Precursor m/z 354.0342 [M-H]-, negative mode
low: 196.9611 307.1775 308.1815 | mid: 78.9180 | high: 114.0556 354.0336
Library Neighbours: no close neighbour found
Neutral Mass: 355.0419
Formula: C15H18BrNO4
Smiles: COc1ccc(CCC(=O)N2CCCC2C(=O)O)cc1Br
Name: 1-[3-(3-bromo-4-methoxyphenyl)propanoyl]pyrrolidine-2-carboxylic acid
Instrument: Bruker timsTOF Pro 2
Collision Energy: stepped 20/40/60 eV
Ccs: 182.6
